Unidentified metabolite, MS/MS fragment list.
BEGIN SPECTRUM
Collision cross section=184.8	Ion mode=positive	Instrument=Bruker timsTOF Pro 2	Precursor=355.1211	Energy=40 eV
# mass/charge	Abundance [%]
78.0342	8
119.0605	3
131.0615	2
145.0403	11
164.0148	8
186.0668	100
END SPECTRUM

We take [M+H]+, so the intact neutral weighs 355.1211 - 1.0073 = 354.1138 Da.
Mass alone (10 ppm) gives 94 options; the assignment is C18H15FN4O3, error +2.8 ppm, RDBE 13.
Peak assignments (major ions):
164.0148 C8H3FNO2+, loss of C10H13N3O
78.0342 C5H4N+, loss of C13H12FN3O3
Fragment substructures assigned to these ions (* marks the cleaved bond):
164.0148 *C(=O)Nc1ccc(F)cc1C(*)=O
78.0342 *c1ccccn1
Note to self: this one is COC(=O)c1cc(F)ccc1NC(=O)c1cnn(-c2ccccn2)c1C, C18H15FN4O3.
